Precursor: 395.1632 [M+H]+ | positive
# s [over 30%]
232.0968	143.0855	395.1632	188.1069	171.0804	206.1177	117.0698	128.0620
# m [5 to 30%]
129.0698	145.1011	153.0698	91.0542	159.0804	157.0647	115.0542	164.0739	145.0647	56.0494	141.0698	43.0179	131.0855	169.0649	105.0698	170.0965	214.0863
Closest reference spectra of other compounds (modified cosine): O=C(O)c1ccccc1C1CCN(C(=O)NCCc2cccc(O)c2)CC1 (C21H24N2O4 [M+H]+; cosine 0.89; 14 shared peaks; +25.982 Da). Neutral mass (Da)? 394.1562. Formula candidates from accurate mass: C18H28ClFO6 (+0.2 ppm), C19H26N2O5S (-0.8 ppm), C12H26N8O3S2 (-2.6 ppm), C11H26Cl2F2N8O (-3.9 ppm); 70 CHNOPSFCl formulas within 5 ppm. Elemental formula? C19H26N2O5S. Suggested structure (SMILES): O=C(O)c1ccccc1C1CCN(C(=O)NCC2CCCCS2(=O)=O)CC1. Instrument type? Orbitrap ID-X, MSn scans merged into one pseudo-MS2. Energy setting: merged NCE 15/20/40/60.
